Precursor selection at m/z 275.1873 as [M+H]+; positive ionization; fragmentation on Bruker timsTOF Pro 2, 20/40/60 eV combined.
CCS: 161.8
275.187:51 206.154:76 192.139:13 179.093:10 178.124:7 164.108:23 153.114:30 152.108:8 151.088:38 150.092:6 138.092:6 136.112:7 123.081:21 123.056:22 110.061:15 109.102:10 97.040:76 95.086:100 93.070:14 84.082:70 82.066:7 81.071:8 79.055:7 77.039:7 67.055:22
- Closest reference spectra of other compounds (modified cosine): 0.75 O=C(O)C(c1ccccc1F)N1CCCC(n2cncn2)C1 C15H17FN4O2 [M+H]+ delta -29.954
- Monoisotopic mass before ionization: 274.1794
- Formula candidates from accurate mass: C15H22N4O (+2.4 ppm), C13H27N2O2P (-3.6 ppm), C10H22F4N4 (+7.2 ppm), C14H26O5 (+7.3 ppm), C8H19FN10 (+8.0 ppm); 9 CHNOPSFCl formulas within 10 ppm
- Molecular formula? C15H22N4O
- Proposed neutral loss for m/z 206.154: C2H3N3
- Structure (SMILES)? O=C(C(C1CC1)C1CC1)N1CCC(n2ccnn2)CC1
